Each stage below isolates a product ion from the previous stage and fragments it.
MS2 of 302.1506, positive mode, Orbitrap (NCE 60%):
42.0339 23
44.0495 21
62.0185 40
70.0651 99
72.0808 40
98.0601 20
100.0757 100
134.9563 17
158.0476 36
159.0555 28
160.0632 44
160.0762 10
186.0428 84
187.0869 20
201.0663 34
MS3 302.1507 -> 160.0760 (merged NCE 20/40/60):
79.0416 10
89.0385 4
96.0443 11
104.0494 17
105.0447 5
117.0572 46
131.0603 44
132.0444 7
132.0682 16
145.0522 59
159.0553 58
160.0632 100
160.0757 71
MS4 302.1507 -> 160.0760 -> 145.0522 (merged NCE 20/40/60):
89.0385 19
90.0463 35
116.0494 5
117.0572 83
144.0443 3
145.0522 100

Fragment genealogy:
C16H20N3O3+ -(C6H10N2O2)-> C10H10NO+ -(CH3)-> C9H7NO+
Precursor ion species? [M+H]+. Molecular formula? C16H19N3O3. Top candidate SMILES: COc1ccc(NC(=O)C2CN(C)CCO2)c2cccnc12.
